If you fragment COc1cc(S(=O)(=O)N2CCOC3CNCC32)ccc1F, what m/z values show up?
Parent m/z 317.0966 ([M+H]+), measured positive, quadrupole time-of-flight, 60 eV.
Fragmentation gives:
**strong** 68.0498 [C4H6N+] 77.0390 [C6H5+] 86.0604 [C4H8NO+] 95.0296 [C6H4F+] 98.0606 [C5H8NO+] 110.0168 [C6H3FO+]
**medium** 100.0759 [C5H10NO+] 125.0402 [C7H6FO+]
